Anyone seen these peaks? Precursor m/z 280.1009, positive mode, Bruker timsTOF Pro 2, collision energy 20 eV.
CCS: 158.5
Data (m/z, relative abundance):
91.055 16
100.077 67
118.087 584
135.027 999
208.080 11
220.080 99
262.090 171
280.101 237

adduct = [M+H]+
neutral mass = 279.0929
precursor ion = C14H18NO3S+
fragments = 262.090 C14H16NO2S+; 220.080 C12H14NOS+; 135.027 C8H7S+; 118.087 C5H12NO2+; 100.077 C5H10NO+
neutral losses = H2O (water) to 262.090, C2H4O2 (acetic acid) to 220.080
formula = C14H17NO3S
rdbe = 7
groups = carboxylic acid, amide, thioether, benzene ring
smiles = CCN(CCC(=O)O)C(=O)C1CSc2ccccc21
